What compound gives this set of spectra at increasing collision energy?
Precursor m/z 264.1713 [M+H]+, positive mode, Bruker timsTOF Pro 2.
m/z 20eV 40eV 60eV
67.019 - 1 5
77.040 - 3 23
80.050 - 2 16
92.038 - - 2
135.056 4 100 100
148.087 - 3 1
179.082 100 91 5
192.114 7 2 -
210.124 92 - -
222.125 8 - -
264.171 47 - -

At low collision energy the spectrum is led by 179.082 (C9H11N2O2+); at high energy, 135.056 (C7H7N2O+) takes over.
Which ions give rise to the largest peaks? 210.124 C10H16N3O2+; 179.082 C9H11N2O2+; 135.056 C7H7N2O+; 80.050 C5H6N+
Formula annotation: C14H21N3O2
Any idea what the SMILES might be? CC1Cc2c(C(=O)N(C)CC3CC3)n[nH]c2C(C)O1
